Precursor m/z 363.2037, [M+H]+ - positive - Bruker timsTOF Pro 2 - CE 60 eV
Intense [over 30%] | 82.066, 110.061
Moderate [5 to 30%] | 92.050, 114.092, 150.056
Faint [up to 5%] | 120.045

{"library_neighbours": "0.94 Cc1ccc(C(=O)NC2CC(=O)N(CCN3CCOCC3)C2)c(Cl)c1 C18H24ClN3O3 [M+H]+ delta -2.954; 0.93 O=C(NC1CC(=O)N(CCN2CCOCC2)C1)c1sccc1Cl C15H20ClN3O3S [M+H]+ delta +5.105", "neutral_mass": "362.1954", "formula": "C18H26N4O4", "rdbe": "8", "smiles": "COc1nc(C)ccc1C(=O)NC1CC(=O)N(CCN2CCOCC2)C1", "name": "2-methoxy-6-methyl-N-{1-[2-(morpholin-4-yl)ethyl]-5-oxopyrrolidin-3-yl}pyridine-3-carboxamide"}
